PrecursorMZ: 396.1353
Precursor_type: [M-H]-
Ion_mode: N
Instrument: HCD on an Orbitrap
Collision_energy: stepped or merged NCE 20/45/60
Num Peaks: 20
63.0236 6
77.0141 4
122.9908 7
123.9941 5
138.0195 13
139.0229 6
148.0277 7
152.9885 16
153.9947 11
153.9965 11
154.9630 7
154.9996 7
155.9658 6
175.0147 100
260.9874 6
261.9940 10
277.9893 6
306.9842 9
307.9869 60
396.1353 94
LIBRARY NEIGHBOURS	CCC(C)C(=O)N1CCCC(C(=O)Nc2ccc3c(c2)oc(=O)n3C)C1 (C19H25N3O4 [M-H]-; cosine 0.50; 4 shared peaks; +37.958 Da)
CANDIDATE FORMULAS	C24H19N3O3 (-0.2 ppm), C21H20FN3O4 (-3.0 ppm), C18H30Cl2FNOS (+4.2 ppm), C9H26ClF2N9S2 (+4.2 ppm); 67 CHNOPSFCl formulas within 5 ppm
FORMULA	C21H20FN3O4
CLASS	Benzylpiperidines
SMILES	O=C(Nc1ccc2[nH]c(=O)oc2c1)C(=O)N1CCC(Cc2ccc(F)cc2)CC1
NAME	Radiprodil
